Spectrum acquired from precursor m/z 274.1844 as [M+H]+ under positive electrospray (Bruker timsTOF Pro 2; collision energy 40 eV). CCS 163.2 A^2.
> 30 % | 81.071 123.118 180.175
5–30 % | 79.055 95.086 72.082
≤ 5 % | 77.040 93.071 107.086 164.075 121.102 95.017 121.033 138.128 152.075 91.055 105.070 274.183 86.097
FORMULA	C14H27NO2S
SMILES	CC1=CCCC(C)C1CN(C)C(C)CS(C)(=O)=O
